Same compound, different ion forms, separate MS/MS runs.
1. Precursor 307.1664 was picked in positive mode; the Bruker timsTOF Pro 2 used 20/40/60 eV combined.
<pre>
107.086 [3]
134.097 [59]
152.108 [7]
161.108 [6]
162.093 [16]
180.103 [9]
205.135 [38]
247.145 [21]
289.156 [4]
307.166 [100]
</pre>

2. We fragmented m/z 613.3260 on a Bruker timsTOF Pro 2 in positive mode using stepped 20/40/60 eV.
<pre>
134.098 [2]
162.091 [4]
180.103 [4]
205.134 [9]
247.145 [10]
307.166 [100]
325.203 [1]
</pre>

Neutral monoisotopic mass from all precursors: 306.1591 from 307.1664 as [M+H]+, 306.1594 from 613.3260 as [2M+H]+.
Question: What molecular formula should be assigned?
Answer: C16H22N2O4
Question: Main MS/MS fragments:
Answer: from the [M+H]+ precursor, 247.145 C14H19N2O2+; 205.135 C12H17N2O+; 162.093 C10H12NO+; 161.108 C10H13N2+; 134.097 C9H12N+
Question: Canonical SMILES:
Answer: CC(C)(C)c1ccc(C(=O)N2CCOCC2CC(=O)O)nc1
